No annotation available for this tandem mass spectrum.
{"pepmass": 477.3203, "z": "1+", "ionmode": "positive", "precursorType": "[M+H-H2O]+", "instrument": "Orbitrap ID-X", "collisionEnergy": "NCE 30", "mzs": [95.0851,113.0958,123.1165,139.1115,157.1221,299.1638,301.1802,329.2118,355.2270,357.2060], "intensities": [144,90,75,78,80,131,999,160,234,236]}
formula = C28H46O7
class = Bile acids, alcohols and derivatives
name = Panuosterone
smiles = CC(C)C(C)(O)CC(O)C(C)(O)C1CCC2(O)C3=CC(=O)C4CC(O)C(O)CC4(C)C3CCC12C
reported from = Tapinella panuoides
